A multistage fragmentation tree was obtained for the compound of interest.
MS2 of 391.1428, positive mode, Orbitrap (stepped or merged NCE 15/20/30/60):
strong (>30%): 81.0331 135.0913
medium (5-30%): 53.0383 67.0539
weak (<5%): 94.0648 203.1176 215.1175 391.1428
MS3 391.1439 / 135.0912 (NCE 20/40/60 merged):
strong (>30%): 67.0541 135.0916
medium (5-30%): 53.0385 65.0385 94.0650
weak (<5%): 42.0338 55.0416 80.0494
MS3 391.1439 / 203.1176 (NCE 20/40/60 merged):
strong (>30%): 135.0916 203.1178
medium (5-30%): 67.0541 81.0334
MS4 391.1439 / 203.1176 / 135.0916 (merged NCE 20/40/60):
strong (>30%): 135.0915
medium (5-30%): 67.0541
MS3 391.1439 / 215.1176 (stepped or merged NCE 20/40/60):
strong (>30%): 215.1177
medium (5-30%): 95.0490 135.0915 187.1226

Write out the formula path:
C18H23N4O4S+, minus C10H12N2O4S gives C8H11N2+
C18H23N4O4S+, minus C5H8N2O3S gives C13H15N2O+
{"adduct": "[M+H]+", "formula": "C18H22N4O4S", "smiles": "Cc1noc(C)c1S(=O)(=O)N(Cc1ccco1)Cc1nn(C)c2c1CCC2"}
